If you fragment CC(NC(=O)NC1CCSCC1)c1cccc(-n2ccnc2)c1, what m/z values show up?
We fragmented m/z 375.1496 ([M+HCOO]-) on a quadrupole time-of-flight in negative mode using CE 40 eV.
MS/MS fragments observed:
[283.1555] 8 = C16H19N4O-
[212.0829] 24 = C12H10N3O-
[197.0590] 6
[186.1026] 3 = C11H12N3-
[159.0604] 2 = C6H11N2OS-
[143.0617] 100 = C9H7N2-
[116.0534] 61 = C5H10NS-
Collision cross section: 194.3
